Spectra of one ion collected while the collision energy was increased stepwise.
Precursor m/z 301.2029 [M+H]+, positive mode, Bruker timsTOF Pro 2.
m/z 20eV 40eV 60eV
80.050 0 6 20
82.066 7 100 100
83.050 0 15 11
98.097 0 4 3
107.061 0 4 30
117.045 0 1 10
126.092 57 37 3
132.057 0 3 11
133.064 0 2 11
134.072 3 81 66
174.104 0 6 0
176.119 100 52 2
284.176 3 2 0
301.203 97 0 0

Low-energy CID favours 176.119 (C10H14N3+), whereas high-energy CID favours 82.066 (C5H8N+).
{"fragments": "176.119 C10H14N3+, 134.072 C7H8N3+, 132.057 C7H6N3+, 126.092 C7H12NO+, 107.061 C6H7N2+, 83.050 C5H7O+, 82.066 C5H8N+, 80.050 C5H6N+", "formula": "C17H24N4O", "smiles": "CC(C)n1cc2cc(NC(=O)CC3CCNCC3)ccc2n1"}
